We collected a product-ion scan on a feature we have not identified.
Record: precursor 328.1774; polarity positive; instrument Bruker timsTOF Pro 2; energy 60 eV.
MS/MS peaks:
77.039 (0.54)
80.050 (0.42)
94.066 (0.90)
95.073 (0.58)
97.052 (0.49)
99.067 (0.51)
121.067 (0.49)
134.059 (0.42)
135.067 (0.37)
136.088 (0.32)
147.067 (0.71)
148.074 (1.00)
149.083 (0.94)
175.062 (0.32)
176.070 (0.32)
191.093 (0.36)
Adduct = [M+H]+
Formula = C17H21N5O2
Rdbe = 10
Smiles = C(=O)(NCCOc1ccccc1)C1=C(C)N(C)c2ncnn2C1C
